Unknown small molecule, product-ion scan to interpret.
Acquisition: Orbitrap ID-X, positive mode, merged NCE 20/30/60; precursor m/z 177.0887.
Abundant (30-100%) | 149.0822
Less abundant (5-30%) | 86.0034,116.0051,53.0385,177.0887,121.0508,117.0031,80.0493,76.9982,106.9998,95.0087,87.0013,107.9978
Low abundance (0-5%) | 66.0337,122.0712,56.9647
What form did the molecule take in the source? [M+H]+
Write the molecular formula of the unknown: C7H8N6
Which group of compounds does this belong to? Organoheterocyclic compounds > Azoles > Tetrazoles
Which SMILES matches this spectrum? C1Cc2[nH]nc(-c3nn[nH]n3)c2C1
